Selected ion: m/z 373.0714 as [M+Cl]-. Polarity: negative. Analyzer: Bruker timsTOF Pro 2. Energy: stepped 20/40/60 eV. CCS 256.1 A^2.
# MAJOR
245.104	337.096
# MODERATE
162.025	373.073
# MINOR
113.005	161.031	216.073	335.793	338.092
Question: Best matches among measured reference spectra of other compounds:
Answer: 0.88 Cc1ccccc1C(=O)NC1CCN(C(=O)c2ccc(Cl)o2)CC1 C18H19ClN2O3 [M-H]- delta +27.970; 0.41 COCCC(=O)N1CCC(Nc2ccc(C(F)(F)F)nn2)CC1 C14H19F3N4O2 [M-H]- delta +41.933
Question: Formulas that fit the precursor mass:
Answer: C14H23FO4S2 (-0.5 ppm), C12H17F3N4O2S (-1.3 ppm), C14H21ClF2N2OS (-3.3 ppm), C19H21Cl2F (+4.6 ppm), C15H13F3N4O2 (+8.7 ppm); 83 CHNOPSFCl formulas within 10 ppm
Question: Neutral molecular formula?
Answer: C12H17F3N4O2S
Question: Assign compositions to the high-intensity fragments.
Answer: 337.096 C12H16F3N4O2S-
Question: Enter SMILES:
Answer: CCS(=O)(=O)N1CCC(Nc2ccc(C(F)(F)F)nn2)CC1
